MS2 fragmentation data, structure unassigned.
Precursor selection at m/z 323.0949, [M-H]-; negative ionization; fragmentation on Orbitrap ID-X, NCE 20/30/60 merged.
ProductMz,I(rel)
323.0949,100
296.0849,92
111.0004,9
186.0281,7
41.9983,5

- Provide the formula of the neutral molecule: C19H17ClN2O
- 2D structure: N#CC1(c2ccc(NC(=O)c3ccc(Cl)cc3)cc2)CCCC1
